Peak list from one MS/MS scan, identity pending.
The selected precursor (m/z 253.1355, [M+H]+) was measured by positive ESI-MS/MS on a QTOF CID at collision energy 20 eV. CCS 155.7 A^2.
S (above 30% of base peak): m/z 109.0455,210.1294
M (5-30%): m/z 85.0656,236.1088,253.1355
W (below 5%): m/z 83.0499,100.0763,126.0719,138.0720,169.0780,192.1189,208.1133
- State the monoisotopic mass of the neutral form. 252.1274
- Report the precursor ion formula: C13H18FN2O2+
- Which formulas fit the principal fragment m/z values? 236.1088 C13H15FNO2+; 210.1294 C12H17FNO+; 126.0719 C7H9FN+; 109.0455 C7H6F+; 85.0656 C5H9O+
- Ion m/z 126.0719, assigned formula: C7H9FN+
- Losses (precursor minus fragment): H3N (ammonia) to 236.1088; CHNO (isocyanic acid) to 210.1294
- Indicative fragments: 109.0455 = fluorobenzyl
- From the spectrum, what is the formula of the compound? C13H17FN2O2
- Total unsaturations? 6
- Which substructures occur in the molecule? urea; benzene ring; aryl fluoride
- Molecule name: 1-[(3-fluorophenyl)methyl]-1-[(oxolan-2-yl)methyl]urea
- Annotation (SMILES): NC(=O)N(Cc1cccc(F)c1)CC1CCCO1
